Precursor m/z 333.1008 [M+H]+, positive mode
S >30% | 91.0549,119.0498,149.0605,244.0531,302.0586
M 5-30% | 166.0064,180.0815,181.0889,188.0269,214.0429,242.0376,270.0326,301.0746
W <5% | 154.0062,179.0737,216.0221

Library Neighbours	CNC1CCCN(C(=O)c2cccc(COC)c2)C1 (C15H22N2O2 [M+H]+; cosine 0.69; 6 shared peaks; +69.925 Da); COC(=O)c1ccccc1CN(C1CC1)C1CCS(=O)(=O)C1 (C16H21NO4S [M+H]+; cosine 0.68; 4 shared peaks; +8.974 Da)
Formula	C17H17ClN2O3
Precursor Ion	C17H18ClN2O3+
Rdbe	10
Smiles	CNC(=O)c1cc(Cl)ccc1NCc1cccc(C(=O)OC)c1
Instrument	Bruker timsTOF Pro 2
Collision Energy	stepped 20/40/60 eV
Ccs	175.3
